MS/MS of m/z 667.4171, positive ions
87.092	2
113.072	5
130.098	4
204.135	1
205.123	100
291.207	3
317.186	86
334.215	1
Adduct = [2M+H]+
Formula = C18H27N3O3
Fragments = 317.186 C18H25N2O3+; 291.207 C17H27N2O2+; 205.123 C13H17O2+; 130.098 C5H12N3O+; 113.072 C5H9N2O+
Smiles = CC(C)c1cc(C(=O)NC2CCN(C(N)=O)C2)c(O)c(C(C)C)c1
Name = 3-[2-hydroxy-3,5-bis(propan-2-yl)benzamido]pyrrolidine-1-carboxamide
Instrument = Bruker timsTOF Pro 2
Collision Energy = 60 eV
Ccs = 252.8
